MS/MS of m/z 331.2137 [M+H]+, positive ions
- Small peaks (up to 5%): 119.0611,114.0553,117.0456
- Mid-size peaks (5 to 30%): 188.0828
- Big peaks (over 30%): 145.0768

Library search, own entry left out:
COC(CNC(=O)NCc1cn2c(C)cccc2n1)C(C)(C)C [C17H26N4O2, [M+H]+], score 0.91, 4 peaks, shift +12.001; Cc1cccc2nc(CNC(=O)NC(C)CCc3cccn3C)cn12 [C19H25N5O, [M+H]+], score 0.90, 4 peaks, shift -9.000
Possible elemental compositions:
C9H28FN8O2P (+2.2 ppm), C18H26N4O2 (+2.6 ppm), C11H23FN10O (+7.2 ppm), C16H25F3N4 (+10.0 ppm); 20 CHNOPSFCl formulas within 10 ppm
Suggest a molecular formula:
C18H26N4O2
Note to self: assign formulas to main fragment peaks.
188.0828 C10H10N3O+; 145.0768 C9H9N2+
Which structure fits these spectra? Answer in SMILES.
Cc1cccc2nc(CNC(=O)N3CCOCC3CC(C)C)cn12
Compound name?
N-({5-methylimidazo[1,2-a]pyridin-2-yl}methyl)-3-(2-methylpropyl)morpholine-4-carboxamide
Instrument:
Bruker timsTOF Pro 2
Collision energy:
40 eV
Collision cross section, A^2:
184.3
